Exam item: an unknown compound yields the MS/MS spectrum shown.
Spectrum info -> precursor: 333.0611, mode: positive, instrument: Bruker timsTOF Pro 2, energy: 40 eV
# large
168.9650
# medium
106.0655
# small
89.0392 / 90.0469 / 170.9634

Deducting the [M+H]+ adduct from the precursor gives 333.0611 - 1.0073 = 332.0538 Da.
The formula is C16H17BrN2O (+4.2 ppm, RDBE 9).
Main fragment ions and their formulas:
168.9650 C7H6Br+, loss of C9H12N2O
106.0655 C7H8N+, loss of C9H10BrNO
90.0469 C7H6+, loss of C9H12BrN2O
Substructures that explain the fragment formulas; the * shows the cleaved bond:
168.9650 *Cc1ccc(Br)cc1
Formula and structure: C16H17BrN2O; CN(Cc1ccc(Br)cc1)C(C(N)=O)c1ccccc1
